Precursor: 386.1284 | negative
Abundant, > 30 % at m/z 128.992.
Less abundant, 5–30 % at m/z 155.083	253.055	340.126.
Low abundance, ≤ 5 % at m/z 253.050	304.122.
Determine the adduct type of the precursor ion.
[M+HCOO]-
Predicted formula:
C16H21ClFN3O2
Label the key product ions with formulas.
340.126 C16H20ClFN3O2-, 155.083 C7H11N2O2-, 128.992 C6H3ClF-
What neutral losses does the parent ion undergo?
CH2O2 (formic acid from the adduct) to 340.126
Inferred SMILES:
CN1CCC(NC(=O)N2CCOCC2)C1c1ccc(Cl)c(F)c1
Instrument:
Bruker timsTOF Pro 2
Collision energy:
40 eV
CCS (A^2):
189.5
